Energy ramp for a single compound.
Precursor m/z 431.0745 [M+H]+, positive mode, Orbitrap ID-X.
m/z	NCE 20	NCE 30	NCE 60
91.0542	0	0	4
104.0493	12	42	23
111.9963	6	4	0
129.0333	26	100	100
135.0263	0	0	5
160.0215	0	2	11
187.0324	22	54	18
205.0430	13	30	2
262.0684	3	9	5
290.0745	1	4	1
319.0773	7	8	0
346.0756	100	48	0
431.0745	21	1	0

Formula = C21H14N6OS2
Name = BTSA1
Smiles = O=c1c(N=Nc2nccs2)c(-c2ccccc2)[nH]n1-c1nc(-c2ccccc2)cs1
